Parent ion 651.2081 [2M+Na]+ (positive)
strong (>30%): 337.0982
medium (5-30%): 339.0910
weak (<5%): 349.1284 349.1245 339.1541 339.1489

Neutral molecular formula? C17H18N2O2S
Interpreted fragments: 337.0982 C17H18N2NaO2S+
Which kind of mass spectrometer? Bruker timsTOF Pro 2
Which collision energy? 40 eV
CCS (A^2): 246.9
